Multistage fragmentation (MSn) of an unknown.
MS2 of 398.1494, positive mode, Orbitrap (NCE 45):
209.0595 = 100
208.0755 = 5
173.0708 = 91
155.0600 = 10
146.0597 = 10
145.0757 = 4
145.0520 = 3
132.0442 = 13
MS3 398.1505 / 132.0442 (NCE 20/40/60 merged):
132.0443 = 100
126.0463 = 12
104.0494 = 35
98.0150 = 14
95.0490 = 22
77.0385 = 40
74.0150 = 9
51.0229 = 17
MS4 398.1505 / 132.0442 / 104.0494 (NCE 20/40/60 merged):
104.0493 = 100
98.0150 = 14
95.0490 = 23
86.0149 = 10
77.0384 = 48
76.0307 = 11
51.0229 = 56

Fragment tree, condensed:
C24H20N3O3+, minus C16H14N2O2 gives C8H6NO+, minus CO gives C7H6N+
Q: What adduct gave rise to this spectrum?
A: [M+H]+
Q: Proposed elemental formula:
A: C24H19N3O3
Q: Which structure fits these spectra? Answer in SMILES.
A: Cn1nc(CNC(=O)c2ccccc2C(=O)c2ccccc2)c2ccccc2c1=O
